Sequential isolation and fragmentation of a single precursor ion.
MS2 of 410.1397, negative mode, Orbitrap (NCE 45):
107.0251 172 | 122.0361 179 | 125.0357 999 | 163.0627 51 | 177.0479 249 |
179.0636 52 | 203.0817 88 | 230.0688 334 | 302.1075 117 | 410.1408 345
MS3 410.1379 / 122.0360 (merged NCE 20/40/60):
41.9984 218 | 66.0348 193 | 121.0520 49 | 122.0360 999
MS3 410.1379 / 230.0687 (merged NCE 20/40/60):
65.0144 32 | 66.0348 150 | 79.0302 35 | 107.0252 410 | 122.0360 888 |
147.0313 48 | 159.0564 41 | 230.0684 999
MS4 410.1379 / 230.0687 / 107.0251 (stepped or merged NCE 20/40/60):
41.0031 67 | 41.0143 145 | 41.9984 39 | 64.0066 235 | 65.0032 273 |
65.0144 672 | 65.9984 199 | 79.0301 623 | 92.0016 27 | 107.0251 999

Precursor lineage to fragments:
C21H21ClN5O2-, minus C16H17ClN2O gives C5H4N3O-
C21H21ClN5O2-, minus C11H13Cl gives C10H8N5O2-, minus C5H5N3O gives C5H3N2O-
{"adduct": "[M-H]-", "formula": "C21H22ClN5O2", "smiles": "Cc1cc(NC(=O)C2(c3ccc(Cl)cc3)CCCC2)n(-c2nc(=O)cc(C)[nH]2)n1"}
